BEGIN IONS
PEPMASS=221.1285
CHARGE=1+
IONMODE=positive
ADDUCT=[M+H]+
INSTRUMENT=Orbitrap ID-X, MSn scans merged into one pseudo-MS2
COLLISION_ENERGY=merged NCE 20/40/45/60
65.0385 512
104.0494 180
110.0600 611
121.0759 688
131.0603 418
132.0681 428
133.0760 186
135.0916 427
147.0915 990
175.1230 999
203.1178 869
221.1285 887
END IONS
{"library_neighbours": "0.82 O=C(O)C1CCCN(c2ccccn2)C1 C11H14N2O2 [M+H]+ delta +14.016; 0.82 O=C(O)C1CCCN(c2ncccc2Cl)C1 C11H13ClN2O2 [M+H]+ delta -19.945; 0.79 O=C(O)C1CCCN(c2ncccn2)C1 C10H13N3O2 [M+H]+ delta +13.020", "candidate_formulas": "C12H16N2O2 (+0.2 ppm), C7H17ClN6 (+4.1 ppm), C9H17FN2O3 (-5.0 ppm)", "formula": "C12H16N2O2", "fragments": "203.1178 C12H15N2O+; 175.1230 C11H15N2+; 147.0915 C9H11N2+", "groups": "carboxylic acid; pyridine; piperidine", "smiles": "c1cc(N2CCCC(C(=O)O)C2)ncc1C", "name": "1-(5-METHYLPYRIDIN-2-YL)PIPERIDINE-3-CARBOXYLIC ACID"}
